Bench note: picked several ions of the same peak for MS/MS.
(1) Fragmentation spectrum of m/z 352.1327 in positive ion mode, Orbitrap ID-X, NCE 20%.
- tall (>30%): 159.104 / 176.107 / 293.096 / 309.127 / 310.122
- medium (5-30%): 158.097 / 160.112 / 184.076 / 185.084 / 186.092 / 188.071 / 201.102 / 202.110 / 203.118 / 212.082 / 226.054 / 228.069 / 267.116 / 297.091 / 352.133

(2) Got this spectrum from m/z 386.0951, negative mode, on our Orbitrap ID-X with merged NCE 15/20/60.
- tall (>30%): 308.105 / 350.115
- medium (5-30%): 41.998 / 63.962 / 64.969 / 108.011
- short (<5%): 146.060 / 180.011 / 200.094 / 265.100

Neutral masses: 351.1254 from 352.1327 as [M+H]+; 351.1257 from 386.0951 as [M+Cl]-.
Give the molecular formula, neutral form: C16H21N3O4S. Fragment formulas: from the [M+H]+ precursor, 310.122 C14H20N3O3S+, 293.096 C14H17N2O3S+, 202.110 C12H14N2O+, 184.076 C12H10NO+, 159.104 C11H13N+. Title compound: N-{3-ETHYL-4-[3-(ETHYLSULFAMOYL)-4-METHYLPHENYL]-1,2-OXAZOL-5-YL}ACETAMIDE. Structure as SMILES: CCNS(=O)(=O)c1cc(-c2c(CC)noc2NC(C)=O)ccc1C.
